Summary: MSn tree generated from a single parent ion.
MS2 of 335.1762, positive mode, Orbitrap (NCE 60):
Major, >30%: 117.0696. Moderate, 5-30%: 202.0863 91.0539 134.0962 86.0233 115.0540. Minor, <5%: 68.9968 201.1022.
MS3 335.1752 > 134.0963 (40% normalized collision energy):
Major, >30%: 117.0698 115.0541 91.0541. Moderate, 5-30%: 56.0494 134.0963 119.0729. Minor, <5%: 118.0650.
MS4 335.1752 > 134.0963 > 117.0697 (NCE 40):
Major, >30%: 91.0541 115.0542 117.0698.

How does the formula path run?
C21H23N2O2+ -(C12H11NO2)-> C9H12N+ -(H3N)-> C9H9+
Q: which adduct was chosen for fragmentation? [M+H]+
Proposed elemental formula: C21H22N2O2
Compound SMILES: c1ccc(CC2COC(CC3=NC(Cc4ccccc4)CO3)=N2)cc1
